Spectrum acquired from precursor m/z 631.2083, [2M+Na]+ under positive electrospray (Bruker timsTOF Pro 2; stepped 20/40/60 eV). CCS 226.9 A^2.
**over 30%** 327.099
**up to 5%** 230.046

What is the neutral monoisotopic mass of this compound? 304.1093
Give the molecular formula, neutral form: C12H20N2O5S
SMILES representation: CS(=O)(=O)N1CCCC(C(=O)N2CCCC2C(=O)O)C1
Molecule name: 1-(1-methanesulfonylpiperidine-3-carbonyl)pyrrolidine-2-carboxylic acid
